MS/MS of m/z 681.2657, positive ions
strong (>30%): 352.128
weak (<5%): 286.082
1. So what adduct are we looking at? [2M+Na]+
2. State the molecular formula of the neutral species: C17H19N3O4
3. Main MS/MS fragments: 352.128 C17H19N3NaO4+
4. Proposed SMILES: Cc1cc(CN(C)C(=O)CN2C(=O)C3C4C=CC(C4)C3C2=O)no1
5. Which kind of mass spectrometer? Bruker timsTOF Pro 2
6. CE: 20 eV
7. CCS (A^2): 248.5
